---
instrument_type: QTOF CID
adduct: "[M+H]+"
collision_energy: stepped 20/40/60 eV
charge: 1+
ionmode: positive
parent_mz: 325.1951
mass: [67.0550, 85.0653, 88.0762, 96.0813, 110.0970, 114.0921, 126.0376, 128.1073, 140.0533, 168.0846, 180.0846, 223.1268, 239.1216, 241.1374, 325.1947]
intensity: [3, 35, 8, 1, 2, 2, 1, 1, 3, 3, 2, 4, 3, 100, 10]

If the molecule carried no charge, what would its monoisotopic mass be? 324.1871. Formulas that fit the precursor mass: C17H28N2O2S (+2.1 ppm), C18H29O3P (+7.4 ppm), C14H30Cl2N4 (+9.5 ppm); 27 CHNOPSFCl formulas within 10 ppm. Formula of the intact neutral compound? C17H28N2O2S. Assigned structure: CCc1csc(C2CCCN(CCOC3CCCCO3)C2)n1.
